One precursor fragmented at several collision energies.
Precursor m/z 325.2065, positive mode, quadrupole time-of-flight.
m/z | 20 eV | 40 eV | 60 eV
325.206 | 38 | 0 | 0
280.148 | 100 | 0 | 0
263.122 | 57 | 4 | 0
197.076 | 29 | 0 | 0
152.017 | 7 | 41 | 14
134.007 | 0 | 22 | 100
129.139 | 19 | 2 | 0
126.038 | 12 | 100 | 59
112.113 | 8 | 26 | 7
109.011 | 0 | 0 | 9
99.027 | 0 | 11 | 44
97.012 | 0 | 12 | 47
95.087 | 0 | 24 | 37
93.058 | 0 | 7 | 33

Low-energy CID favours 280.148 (C14H22N3OS+), whereas high-energy CID favours 134.007 (C7H4NS+).
Precursor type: [M+H]+. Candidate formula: C16H28N4OS. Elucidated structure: CN(C)C(CNC(=O)NCC1(N)CCCCC1)c1cccs1.
